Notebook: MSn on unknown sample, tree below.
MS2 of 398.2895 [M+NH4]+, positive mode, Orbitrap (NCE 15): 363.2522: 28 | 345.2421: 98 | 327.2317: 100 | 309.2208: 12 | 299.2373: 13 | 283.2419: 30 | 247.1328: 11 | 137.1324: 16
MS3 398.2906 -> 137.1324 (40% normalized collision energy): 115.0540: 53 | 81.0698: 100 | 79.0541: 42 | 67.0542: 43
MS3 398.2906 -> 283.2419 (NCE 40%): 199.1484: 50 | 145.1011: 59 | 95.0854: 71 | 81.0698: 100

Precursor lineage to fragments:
C22H40NO5+ -(C12H23NO5)-> C10H17+
C22H40NO5+ -(CH9NO5)-> C21H31+
1. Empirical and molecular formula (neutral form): C22H36O5
2. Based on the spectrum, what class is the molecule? Fatty Acyls / Fatty acids and conjugates
3. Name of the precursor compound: Limaprost
4. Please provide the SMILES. CCCCC(C)CC(O)C=CC1C(O)CC(=O)C1CCCCC=CC(=O)O
